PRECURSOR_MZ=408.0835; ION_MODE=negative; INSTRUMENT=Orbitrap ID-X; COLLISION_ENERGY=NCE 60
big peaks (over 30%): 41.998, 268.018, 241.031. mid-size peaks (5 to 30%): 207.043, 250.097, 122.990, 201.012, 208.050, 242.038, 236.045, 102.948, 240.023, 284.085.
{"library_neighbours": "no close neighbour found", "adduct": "[M-H]-", "formula": "C21H19N3O2S2", "groups": "amide; lactam; benzene ring; pyridine; thiophene", "smiles": "CC(C)N1C(=O)c2cccnc2Sc2cc(NC(=O)Cc3ccsc3)ccc21"}
